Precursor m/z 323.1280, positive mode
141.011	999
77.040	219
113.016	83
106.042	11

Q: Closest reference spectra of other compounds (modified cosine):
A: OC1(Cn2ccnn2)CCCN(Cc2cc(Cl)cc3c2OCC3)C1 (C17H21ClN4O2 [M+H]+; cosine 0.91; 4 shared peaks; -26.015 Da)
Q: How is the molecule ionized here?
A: [M+H]+
Q: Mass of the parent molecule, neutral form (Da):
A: 322.1197
Q: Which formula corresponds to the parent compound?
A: C15H19ClN4O2
Q: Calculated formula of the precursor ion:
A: C15H20ClN4O2+
Q: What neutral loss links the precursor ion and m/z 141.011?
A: C8H14N4O
Q: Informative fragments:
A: 77.040 = phenyl
Q: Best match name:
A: 4-chloro-3-{[methyl({5H,6H,8H,9H-[1,2,4]triazolo[4,3-d][1,4]oxazepin-3-yl}methyl)amino]methyl}phenol
Q: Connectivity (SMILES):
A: CN(Cc1cc(O)ccc1Cl)Cc1nnc2n1CCOCC2
Q: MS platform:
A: Bruker timsTOF Pro 2
Q: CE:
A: 60 eV
Q: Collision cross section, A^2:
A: 167.5
